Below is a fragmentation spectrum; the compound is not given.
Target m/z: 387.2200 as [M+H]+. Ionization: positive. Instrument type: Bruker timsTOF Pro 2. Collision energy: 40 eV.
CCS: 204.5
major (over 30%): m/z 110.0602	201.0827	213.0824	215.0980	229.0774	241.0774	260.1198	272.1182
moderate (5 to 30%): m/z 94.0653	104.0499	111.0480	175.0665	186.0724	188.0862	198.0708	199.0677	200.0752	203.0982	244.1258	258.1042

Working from [M+H]+: M = 387.2200 - 1.0073 = 386.2127 Da.
Accurate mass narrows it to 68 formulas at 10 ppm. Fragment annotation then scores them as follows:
C12H30N6O8 +0.5 ppm, 82%
C22H31N2O2P +1.1 ppm, 82%
C21H27FN4O2 +2.4 ppm, 94%
C11H25F3N10O2 +3.4 ppm, 84%
Chosen: C21H27FN4O2. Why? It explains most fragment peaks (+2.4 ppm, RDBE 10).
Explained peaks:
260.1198 C14H15FN3O+, loss of C7H13NO
241.0774 C14H10FN2O+, loss of C7H18N2O
229.0774 C13H10FN2O+, loss of C8H18N2O
215.0980 C13H12FN2+, loss of C8H16N2O2
213.0824 C13H10FN2+, loss of C8H18N2O2
201.0827 C12H10FN2+, loss of C9H18N2O2
200.0752 C12H9FN2+, loss of C9H19N2O2
175.0665 C10H8FN2+, loss of C11H20N2O2
110.0602 C6H8NO+, loss of C15H20FN3O
Portions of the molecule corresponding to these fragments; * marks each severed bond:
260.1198 *C1CC(=O)N(C)C1c1cnn(-c2ccc(F)cc2)c1
175.0665 *C(*)c1cnn(-c2ccc(F)cc2)c1
110.0602 *CC1CC(=O)N(C)C1*
Annotation: c1cc(-n2cc(C3C(CNC(=O)CCC(C)C)CC(=O)N3C)cn2)ccc1F, C21H27FN4O2
